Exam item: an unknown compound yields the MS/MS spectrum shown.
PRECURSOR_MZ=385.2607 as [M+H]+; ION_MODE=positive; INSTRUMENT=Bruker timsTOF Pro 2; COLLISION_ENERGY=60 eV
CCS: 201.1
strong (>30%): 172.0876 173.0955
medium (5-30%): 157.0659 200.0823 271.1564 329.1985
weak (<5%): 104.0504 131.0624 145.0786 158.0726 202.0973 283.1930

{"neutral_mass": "384.2525", "precursor_ion": "C22H33N4O2+", "fragments": "329.1985 C18H25N4O2+, 200.0823 C11H10N3O+, 172.0876 C10H10N3+", "neutral_losses": "C4H8 (butene) to 329.1985", "formula": "C22H32N4O2", "rdbe": "9", "groups": "amide; alcohol; pyridine; pyrrolidine; pyrazole", "smiles": "Cc1nn(C(C)(C)C)c2nc(C3CC3)cc(C(=O)N3CCCC3C(C)(C)O)c12"}
